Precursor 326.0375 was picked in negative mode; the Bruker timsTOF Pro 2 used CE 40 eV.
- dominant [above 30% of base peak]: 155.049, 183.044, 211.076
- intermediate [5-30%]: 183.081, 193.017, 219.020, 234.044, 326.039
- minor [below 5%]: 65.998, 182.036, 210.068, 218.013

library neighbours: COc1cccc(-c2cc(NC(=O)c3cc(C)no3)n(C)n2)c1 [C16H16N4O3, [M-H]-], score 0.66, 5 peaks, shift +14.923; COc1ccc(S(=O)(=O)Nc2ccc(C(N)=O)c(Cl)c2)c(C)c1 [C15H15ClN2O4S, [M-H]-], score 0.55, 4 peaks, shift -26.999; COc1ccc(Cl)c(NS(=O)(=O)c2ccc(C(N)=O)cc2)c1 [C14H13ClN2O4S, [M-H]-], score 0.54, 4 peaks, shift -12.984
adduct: [M-H]-
formula: C13H14ClN3O3S
smiles: COc1cc(NS(=O)(=O)c2cnc3n2CCC3)ccc1Cl
